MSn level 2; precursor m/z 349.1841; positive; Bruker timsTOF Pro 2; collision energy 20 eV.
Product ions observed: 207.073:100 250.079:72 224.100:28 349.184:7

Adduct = [M+H]+
Candidate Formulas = C15H23F3N4O2 (-1.4 ppm), C18H22F2N4O (+1.9 ppm), C13H22F6N4 (+5.6 ppm), C12H25ClN8O2 (-6.0 ppm); 45 CHNOPSFCl formulas within 10 ppm
Formula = C18H22F2N4O
Fragments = 250.079 C12H10F2N3O+, 224.100 C11H12F2N3+, 207.073 C11H9F2N2+
Smiles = Cn1ccnc1C(NC(=O)NCC1CCCC1)c1ccc(F)c(F)c1
